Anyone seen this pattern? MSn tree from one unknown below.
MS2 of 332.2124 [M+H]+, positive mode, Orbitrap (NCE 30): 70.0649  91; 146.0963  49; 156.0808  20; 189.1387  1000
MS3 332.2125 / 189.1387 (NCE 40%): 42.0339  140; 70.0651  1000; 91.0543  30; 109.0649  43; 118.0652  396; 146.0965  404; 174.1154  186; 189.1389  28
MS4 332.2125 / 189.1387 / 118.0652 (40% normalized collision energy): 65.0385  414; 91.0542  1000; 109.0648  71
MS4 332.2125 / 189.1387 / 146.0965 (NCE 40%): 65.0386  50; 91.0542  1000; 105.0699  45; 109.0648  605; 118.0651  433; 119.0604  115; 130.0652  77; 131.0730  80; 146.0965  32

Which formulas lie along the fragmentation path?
C22H26N3+, minus C10H9N gives C12H17N2+, minus C4H9N gives C8H8N+
C22H26N3+, minus C10H9N gives C12H17N2+, minus C2H5N gives C10H12N+
Formula: C22H25N3. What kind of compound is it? Organoheterocyclic compounds > Diazinanes > Piperazines. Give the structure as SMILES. Cc1cccc(N2CCN(CCc3ccc4ccccc4n3)CC2)c1. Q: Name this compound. Centhaquine.
